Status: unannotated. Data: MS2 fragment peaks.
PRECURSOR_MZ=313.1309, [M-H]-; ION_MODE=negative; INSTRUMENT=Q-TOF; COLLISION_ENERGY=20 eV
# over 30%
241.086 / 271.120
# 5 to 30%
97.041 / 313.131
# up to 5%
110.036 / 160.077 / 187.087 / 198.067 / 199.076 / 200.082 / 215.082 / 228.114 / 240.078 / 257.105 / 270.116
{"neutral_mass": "314.1379", "precursor_ion": "C16H17N4O3-", "fragments": "271.120 C14H15N4O2-; 257.105 C13H13N4O2-; 198.067 C11H8N3O-; 97.041 C4H5N2O-", "formula": "C16H18N4O3", "rdbe": "10", "groups": "amide, lactam, aniline nitrogen, benzene ring", "smiles": "Cc1cc(NC(=O)C(C)Nc2ccc3c(c2)NC(=O)CC3)no1", "name": "N-(5-methyl-1,2-oxazol-3-yl)-2-[(2-oxo-1,2,3,4-tetrahydroquinolin-7-yl)amino]propanamide"}
